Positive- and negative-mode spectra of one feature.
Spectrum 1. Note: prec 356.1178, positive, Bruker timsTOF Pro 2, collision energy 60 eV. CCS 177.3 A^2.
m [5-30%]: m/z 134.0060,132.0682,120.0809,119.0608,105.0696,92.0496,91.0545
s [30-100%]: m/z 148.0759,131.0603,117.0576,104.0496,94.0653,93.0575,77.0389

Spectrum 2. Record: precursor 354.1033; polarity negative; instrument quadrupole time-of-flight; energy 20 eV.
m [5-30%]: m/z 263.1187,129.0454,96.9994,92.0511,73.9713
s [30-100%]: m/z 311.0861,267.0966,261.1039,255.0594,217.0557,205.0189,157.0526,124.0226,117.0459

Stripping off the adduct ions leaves 355.1105 from 356.1178 as [M+H]+, 355.1106 from 354.1033 as [M-H]-.
- Which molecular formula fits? C17H17N5O2S
- Exercise: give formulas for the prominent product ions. from the [M+H]+ precursor, 117.0576 C8H7N+, 104.0496 C7H6N+, 94.0653 C6H8N+, 93.0575 C6H7N+, 77.0389 C6H5+
- Proposed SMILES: CC(C(=O)Nc1ccccc1)S(=O)Cc1nnnn1-c1ccccc1
